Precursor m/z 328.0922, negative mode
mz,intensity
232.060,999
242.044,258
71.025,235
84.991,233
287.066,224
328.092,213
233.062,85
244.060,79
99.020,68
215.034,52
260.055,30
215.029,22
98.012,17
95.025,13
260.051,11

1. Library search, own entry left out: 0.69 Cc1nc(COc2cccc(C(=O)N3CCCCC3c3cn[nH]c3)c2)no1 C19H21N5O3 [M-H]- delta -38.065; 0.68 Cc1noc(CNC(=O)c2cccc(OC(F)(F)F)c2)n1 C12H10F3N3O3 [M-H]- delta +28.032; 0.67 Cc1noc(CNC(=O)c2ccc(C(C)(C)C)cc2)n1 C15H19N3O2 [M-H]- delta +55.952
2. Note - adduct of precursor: [M-H]-
3. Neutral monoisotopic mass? 329.0987
4. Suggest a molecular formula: C14H14F3N3O3
5. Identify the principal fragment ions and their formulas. 244.060 C11H9F3NO2-, 232.060 C10H9F3NO2-, 215.034 C10H6F3O2-, 84.991 CF3O-, 71.025 C2H3N2O-
6. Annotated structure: O(c1ccc(CCC(=O)NCc2nc(C)no2)cc1)C(F)(F)F
7. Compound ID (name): N-[(3-methyl-1,2,4-oxadiazol-5-yl)methyl]-3-[4-(trifluoromethoxy)phenyl]propanamide
8. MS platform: Bruker timsTOF Pro 2
9. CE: 20/40/60 eV combined
10. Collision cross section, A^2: 176.0
